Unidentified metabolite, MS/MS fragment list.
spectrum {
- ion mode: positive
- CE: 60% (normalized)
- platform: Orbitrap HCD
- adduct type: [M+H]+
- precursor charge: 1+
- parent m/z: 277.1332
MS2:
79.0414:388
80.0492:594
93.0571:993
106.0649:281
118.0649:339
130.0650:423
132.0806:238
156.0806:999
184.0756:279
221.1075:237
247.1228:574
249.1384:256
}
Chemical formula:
C18H16N2O
Any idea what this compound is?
SC66
Annotated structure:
c1cnccc1C=C1CCCC(=Cc2ccncc2)C1=O
